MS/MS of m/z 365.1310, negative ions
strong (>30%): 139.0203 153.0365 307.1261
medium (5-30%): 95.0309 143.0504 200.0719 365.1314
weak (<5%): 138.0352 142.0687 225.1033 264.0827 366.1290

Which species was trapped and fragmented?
[M-H]-
Monoisotopic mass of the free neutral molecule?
366.1380
Which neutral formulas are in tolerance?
C22H23O3P (-0.6 ppm), C21H19FN2O3 (+0.8 ppm), C24H18N2O2 (+4.0 ppm), C16H28ClO5P (+5.4 ppm); 98 CHNOPSFCl formulas within 10 ppm
Identify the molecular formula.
C21H19FN2O3
Annotated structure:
c1cc(F)ccc1C(=O)NCCNC(=O)COc1ccc2ccccc2c1
Which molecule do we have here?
N-{2-[(4-fluorophenyl)formamido]ethyl}-2-(naphthalen-2-yloxy)acetamide
Instrument:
Bruker timsTOF Pro 2
Which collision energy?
20 eV
Collision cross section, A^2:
178.3
